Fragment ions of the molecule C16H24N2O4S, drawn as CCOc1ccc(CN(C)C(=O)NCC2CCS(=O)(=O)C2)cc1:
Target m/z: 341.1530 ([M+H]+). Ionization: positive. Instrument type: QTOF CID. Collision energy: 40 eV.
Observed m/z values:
77.0385 3 C6H5+
107.0493 100 C7H7O+
133.0323 12 C5H9O2S+
135.0809 36 C9H11O+
176.0381 8 C6H10NO3S+
Collision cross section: 180.9
